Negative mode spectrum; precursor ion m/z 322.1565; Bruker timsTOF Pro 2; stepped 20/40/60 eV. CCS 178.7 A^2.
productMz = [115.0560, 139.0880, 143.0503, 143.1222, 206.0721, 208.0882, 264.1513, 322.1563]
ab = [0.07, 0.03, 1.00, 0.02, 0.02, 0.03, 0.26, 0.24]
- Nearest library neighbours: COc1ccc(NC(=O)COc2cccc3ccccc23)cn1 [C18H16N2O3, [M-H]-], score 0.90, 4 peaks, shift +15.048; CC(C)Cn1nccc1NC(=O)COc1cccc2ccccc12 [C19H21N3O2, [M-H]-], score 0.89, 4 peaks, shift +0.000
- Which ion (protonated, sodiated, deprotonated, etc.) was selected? [M-H]-
- Molecular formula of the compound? C19H21N3O2
- What's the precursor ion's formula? C19H20N3O2-
- Peak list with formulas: 264.1513 C17H18N3-; 143.0503 C10H7O-; 115.0560 C9H7-
- Elucidated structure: CC(C)Cn1nccc1NC(=O)COc1ccc2ccccc2c1
